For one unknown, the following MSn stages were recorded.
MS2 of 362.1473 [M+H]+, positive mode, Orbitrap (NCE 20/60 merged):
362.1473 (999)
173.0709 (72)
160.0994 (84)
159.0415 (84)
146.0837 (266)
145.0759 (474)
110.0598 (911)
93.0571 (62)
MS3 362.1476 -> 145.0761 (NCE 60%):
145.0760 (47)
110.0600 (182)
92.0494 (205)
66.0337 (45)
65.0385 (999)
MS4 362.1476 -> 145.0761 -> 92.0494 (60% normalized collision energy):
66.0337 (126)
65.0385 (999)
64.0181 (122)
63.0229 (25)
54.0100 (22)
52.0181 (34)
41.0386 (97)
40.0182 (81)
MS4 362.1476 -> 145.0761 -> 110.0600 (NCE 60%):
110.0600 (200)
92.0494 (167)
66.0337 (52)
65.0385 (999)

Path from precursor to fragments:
C19H19F3N3O+ -(C10H10F3NO)-> C9H9N2+ -(C3H3N)-> C6H6N+
Proposed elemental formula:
C19H18F3N3O
Resolved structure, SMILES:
Cc1ccn2c(C(=O)N(C)Cc3cccc(C(F)(F)F)c3)c(C)nc2c1
Can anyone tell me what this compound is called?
N,2,7-trimethyl-N-[3-(trifluoromethyl)benzyl]imidazo[1,2-a]pyridine-3-carboxamide
